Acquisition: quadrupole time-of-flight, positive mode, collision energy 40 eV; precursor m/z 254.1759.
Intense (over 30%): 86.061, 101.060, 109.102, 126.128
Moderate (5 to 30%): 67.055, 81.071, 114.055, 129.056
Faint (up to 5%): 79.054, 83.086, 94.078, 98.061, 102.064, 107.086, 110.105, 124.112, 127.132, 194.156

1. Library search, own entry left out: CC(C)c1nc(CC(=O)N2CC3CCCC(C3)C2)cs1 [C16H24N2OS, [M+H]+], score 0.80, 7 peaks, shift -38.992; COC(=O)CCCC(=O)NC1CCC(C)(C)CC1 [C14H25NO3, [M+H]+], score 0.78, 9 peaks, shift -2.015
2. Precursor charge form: [M+H]+
3. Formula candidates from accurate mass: C11H24FNO4 (-1.2 ppm), C14H23NO3 (+3.3 ppm), C12H20FN5 (-6.5 ppm), C8H24N5O2P (+7.4 ppm), C7H20FN7O2 (+9.4 ppm); 8 CHNOPSFCl formulas within 10 ppm
4. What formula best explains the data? C14H23NO3
5. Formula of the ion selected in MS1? C14H24NO3+
6. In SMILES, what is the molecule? COC(=O)CCCC(=O)NC1CC12CCCCC2
